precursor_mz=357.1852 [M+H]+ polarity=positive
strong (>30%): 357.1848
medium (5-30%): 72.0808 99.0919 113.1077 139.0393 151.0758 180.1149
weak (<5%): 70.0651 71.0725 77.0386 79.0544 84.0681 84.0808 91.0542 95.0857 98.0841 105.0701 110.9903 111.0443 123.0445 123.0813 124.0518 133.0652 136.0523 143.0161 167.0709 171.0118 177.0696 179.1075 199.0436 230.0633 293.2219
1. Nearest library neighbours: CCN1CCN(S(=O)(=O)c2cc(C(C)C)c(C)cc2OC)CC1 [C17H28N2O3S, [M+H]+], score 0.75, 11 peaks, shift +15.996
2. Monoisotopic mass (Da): 356.1770
3. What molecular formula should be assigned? C17H28N2O4S
4. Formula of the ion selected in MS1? C17H29N2O4S+
5. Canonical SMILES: CCOc1cc(S(=O)(=O)N2CCN(CC)CC2)c(OCC)cc1C
6. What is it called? 1-(2,5-diethoxy-4-methylbenzenesulfonyl)-4-ethylpiperazine
7. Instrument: Bruker timsTOF Pro 2
8. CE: 20/40/60 eV combined
9. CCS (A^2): 186.4
